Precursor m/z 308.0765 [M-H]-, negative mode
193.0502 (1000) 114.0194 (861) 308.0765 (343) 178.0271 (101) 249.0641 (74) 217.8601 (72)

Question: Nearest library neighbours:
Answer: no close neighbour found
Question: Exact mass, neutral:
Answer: 309.0849
Question: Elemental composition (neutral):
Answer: C14H15NO7
Question: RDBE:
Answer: 8
Question: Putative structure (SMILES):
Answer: COc1c(O)c(C)cc2oc(NC(C)C(=O)O)c(O)c(=O)c12
Question: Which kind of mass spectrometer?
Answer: Orbitrap ID-X
Question: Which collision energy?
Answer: 20% (normalized)
